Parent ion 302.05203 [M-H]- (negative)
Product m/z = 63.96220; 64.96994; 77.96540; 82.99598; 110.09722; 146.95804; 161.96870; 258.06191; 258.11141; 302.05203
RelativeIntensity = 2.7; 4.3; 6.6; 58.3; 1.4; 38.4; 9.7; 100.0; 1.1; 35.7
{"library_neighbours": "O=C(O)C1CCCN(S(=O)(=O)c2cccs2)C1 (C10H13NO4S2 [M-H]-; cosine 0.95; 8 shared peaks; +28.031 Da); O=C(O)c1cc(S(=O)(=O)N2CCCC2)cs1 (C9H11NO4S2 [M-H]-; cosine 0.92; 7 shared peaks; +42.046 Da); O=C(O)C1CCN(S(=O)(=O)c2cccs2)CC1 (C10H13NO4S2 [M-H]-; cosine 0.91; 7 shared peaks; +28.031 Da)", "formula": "C12H17NO4S2", "neutral_losses": "CO2 (carbon dioxide) to 258.06191", "rdbe": "5", "smiles": "CC(C)C1(C(=O)O)CCN(S(=O)(=O)c2cccs2)C1", "name": "3-(propan-2-yl)-1-(thiophene-2-sulfonyl)pyrrolidine-3-carboxylic acid", "instrument": "Orbitrap ID-X", "collision_energy": "NCE 20/30/60 merged"}
